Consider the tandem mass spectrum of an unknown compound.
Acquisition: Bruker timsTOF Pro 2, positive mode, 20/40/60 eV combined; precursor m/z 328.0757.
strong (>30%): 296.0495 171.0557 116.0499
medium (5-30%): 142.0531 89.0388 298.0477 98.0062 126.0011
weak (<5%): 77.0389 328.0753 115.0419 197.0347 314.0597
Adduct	[M+H]+
Neutral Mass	327.0678
Fragments	296.0495 C15H10N3O2S+, 171.0557 C10H7N2O+, 126.0011 C5H4NOS+, 98.0062 C4H4NS+, 77.0389 C6H5+
Neutral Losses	CH4O (methanol) to 296.0495
Formula	C16H13N3O3S
Smiles	COC(=O)c1cc(C(=O)Nc2ccsc2)n(-c2ccccc2)n1
